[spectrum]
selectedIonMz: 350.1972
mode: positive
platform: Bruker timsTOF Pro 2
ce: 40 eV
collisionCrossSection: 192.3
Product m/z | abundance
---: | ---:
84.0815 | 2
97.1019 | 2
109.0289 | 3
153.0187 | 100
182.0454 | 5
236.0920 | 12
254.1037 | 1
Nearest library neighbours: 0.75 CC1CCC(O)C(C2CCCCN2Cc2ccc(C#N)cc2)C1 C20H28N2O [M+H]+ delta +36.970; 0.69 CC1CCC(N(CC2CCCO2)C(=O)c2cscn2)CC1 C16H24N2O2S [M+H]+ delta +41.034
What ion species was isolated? [M+H]+
Computed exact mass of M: 349.1889
Which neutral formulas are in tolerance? C12H24F5N5O (-0.5 ppm), C20H23N5O (-1.0 ppm), C19H27NO5 (+2.9 ppm), C14H27F4NO4 (+6.6 ppm), C12H24FN7O4 (+7.3 ppm); 28 CHNOPSFCl formulas within 10 ppm
Top-ranked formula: C19H27NO5
Fragment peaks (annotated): 236.0920 C12H14NO4+, 182.0454 C8H8NO4+, 153.0187 C7H5O4+
Annotated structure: Cc1cc(C(=O)N2CCC(OC3CCC(C)CC3)CC2)oc1C(=O)O
